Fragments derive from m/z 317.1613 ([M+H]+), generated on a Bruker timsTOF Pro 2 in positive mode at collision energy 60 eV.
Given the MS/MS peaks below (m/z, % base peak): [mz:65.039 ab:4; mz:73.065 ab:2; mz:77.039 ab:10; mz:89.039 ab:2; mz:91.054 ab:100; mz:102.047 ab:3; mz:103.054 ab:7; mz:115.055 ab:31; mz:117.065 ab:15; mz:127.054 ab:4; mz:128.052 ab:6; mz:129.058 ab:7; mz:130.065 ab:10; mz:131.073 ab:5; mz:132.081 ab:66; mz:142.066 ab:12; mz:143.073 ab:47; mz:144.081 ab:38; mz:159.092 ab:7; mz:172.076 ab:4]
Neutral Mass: 316.1535
Precursor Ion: C16H21N4O3+
Formula: C16H20N4O3
Smiles: c1(-n2nnc(C(=O)NC(C)(C)C(=O)OC)c2C)ccc(C)cc1
